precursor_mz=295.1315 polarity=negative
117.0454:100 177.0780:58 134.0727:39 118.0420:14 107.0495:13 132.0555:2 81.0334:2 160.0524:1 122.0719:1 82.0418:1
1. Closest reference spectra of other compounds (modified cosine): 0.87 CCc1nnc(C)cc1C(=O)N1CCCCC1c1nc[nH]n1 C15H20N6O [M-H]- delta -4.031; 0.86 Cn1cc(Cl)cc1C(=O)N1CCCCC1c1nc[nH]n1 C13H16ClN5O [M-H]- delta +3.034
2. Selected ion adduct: [M-H]-
3. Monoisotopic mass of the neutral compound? 296.1386
4. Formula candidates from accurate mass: C15H16N6O (+0.7 ppm), C7H17F5N6O (+1.3 ppm), C13H26FO2PS (+4.3 ppm), C17H25ClS (+7.5 ppm); 30 CHNOPSFCl formulas within 10 ppm
5. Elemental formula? C15H16N6O
6. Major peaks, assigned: 177.0780 C8H9N4O-; 134.0727 C7H8N3-; 118.0420 C6H4N3-; 117.0454 C7H5N2-
7. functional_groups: amide; pyridine; piperidine; imidazole
8. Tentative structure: O=C(c1cnc2ccccn12)N1CCCCC1c1nc[nH]n1
9. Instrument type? Bruker timsTOF Pro 2
10. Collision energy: 40 eV
11. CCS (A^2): 168.3
